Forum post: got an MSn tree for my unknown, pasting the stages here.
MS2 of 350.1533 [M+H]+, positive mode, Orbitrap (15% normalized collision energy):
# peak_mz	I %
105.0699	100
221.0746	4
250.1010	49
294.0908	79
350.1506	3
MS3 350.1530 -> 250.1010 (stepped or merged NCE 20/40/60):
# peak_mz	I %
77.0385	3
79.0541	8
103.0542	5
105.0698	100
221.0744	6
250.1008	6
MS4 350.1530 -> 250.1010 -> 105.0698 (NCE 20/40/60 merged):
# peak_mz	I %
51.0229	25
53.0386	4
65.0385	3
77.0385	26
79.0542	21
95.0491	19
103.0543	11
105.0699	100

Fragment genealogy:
C17H24N3O3S+ -(C5H8O2)-> C12H16N3OS+ -(C4H7N3OS)-> C8H9+
Molecular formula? C17H23N3O3S. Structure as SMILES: Cc1ccccc1CSc1nnc(CCNC(=O)OC(C)(C)C)o1.
